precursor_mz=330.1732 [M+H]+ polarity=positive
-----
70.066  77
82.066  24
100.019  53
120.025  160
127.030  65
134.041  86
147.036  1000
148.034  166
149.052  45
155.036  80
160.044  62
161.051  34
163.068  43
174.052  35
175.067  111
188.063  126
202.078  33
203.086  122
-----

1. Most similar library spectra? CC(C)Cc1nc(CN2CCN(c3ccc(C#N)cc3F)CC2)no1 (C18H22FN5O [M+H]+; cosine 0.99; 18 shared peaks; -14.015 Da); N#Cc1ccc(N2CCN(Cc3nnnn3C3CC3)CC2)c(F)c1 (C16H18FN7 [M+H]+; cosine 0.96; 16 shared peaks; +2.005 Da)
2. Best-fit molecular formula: C17H20FN5O
3. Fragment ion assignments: 188.063 C10H7FN3+, 175.067 C10H8FN2+, 160.044 C9H5FN2+, 147.036 C8H4FN2+, 134.041 C8H5FN+, 127.030 C8H3N2+, 120.025 C7H3FN+, 70.066 C4H8N+
4. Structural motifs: tertiary amine; aniline nitrogen; nitrile; benzene ring; piperazine; aryl fluoride
5. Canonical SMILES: CC(C)c1nc(CN2CCN(c3ccc(C#N)cc3F)CC2)no1
6. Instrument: Bruker timsTOF Pro 2
7. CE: 60 eV
8. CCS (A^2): 187.7
